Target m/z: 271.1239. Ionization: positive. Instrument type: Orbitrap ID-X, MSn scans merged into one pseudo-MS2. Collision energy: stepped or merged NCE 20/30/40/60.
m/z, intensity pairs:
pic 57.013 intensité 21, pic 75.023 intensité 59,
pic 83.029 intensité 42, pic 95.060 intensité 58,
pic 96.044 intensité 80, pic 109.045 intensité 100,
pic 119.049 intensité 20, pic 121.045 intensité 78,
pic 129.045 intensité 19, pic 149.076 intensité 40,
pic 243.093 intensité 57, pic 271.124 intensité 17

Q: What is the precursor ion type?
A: [M+H]+
Q: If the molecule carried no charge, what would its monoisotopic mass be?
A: 270.1168
Q: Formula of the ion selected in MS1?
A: C16H16FN2O+
Q: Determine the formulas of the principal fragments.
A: 243.093 C14H12FN2O+, 149.076 C10H10F+, 129.045 C8H5N2+, 121.045 C8H6F+, 109.045 C7H6F+, 96.044 C5H6NO+, 95.060 C5H7N2+, 75.023 C6H3+
Q: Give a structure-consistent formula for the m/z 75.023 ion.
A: C6H3+
Q: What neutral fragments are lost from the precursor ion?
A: C2H4 (ethylene) to 243.093
Q: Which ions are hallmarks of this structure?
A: 109.045 = fluorobenzyl
Q: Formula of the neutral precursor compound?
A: C16H15FN2O
Q: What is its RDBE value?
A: 10
Q: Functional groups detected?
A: amide; benzene ring; pyridine; aryl fluoride
Q: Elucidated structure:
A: O=C(Nc1ccncc1)C1(c2ccc(F)cc2)CCC1
